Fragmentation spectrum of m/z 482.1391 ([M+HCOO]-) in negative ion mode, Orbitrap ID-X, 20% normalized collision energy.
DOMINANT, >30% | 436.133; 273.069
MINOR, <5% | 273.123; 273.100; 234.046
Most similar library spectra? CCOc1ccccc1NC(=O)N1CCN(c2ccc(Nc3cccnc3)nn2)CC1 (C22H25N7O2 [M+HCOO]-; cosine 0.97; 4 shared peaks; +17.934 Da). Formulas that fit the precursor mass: C23H23N3O4S (-0.1 ppm), C18H30Cl2N3O3P (+1.6 ppm), C24H16FN7O (+2.0 ppm), C25H24ClNO4 (+3.5 ppm), C17H25ClF5NO4 (+3.8 ppm); 107 CHNOPSFCl formulas within 5 ppm. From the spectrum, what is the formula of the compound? C23H23N3O4S. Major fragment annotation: 436.133 C23H22N3O4S-, 273.069 C14H13N2O2S-. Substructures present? amide; methoxy; benzene ring; imidazole; thiazole. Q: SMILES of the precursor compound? CCOc1ccccc1NC(=O)Cc1csc2nc(-c3ccc(OC)c(OC)c3)cn12. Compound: 2-[6-(3,4-DIMETHOXYPHENYL)IMIDAZO[2,1-B][1,3]THIAZOL-3-YL]-N-(2-ETHOXYPHENYL)ACETAMIDE.
